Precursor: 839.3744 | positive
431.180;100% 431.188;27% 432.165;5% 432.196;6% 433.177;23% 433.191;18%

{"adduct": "[2M+Na]+", "formula": "C20H29ClN4O3", "precursor_ion": "C40H58Cl2N8NaO6+", "instrument": "Bruker timsTOF Pro 2", "collision_energy": "20 eV", "ccs": "287.1"}
